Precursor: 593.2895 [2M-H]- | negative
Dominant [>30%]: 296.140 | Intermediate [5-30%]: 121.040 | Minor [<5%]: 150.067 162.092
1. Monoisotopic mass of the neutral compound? 297.1477
2. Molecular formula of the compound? C17H19N3O2
3. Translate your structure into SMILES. Cc1ccccc1CCC(=O)N1CCc2nc[nH]c(=O)c2C1
4. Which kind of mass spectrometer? Bruker timsTOF Pro 2
5. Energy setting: 20/40/60 eV combined
6. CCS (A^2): 240.2
